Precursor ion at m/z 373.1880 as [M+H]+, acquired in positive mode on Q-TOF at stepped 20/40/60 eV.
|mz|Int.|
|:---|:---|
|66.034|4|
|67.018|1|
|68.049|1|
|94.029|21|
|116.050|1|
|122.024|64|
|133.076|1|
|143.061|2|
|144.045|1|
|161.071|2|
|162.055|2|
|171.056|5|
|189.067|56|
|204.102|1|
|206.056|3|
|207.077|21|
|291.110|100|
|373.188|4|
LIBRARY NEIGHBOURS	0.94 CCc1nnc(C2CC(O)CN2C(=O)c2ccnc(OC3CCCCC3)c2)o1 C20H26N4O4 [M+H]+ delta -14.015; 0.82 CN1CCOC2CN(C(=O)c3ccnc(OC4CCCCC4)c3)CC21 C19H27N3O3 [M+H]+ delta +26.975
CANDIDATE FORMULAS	C14H27F3N4O2S (+0.1 ppm), C19H24N4O4 (+2.6 ppm), C17H26F2N4OS (+3.2 ppm), C18H28O8 (+6.2 ppm), C24H24N2O2 (-8.2 ppm); 70 CHNOPSFCl formulas within 10 ppm
FORMULA	C19H24N4O4
SMILES	Cc1nnc(C2CC(O)CN2C(=O)c2ccnc(OC3CCCCC3)c2)o1
